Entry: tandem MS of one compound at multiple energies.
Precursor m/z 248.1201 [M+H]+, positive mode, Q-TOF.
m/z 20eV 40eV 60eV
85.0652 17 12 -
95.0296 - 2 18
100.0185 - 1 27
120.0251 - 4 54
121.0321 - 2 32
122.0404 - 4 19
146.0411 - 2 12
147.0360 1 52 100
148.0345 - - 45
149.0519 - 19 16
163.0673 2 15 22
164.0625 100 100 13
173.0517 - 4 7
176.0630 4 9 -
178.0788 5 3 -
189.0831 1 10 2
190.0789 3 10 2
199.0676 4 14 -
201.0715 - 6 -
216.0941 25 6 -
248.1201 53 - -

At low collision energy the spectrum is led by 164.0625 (C8H7FN3+); at high energy, 147.0360 (C8H4FN2+) takes over.
Question: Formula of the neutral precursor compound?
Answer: C13H14FN3O
Question: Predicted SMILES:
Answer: COC1(C)CC1Nc1ncnc2ccc(F)cc12
